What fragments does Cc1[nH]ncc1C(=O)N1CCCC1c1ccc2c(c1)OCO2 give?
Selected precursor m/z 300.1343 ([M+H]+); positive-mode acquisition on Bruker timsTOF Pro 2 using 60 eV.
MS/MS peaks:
70.0663 37 C4H8N+
82.0296 76 C4H4NO+
91.0551 196 C7H7+
109.0403 999 C5H5N2O+
115.0549 371 C9H7+
117.0706 296 C9H9+
127.0555 28 C10H7+
145.0650 30 C10H9O+
Ion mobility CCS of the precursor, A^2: 169.1
